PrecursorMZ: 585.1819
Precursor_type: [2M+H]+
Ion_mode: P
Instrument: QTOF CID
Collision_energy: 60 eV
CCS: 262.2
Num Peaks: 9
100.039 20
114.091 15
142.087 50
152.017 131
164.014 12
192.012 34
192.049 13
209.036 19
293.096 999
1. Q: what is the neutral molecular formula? C14H16N2O3S
2. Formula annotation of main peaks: 192.012 C9H6NO2S+, 152.017 C7H6NOS+, 142.087 C7H12NO2+
3. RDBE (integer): 8
4. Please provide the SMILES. O=C(Cn1ccc(=O)c2sccc21)NCC1CCCO1
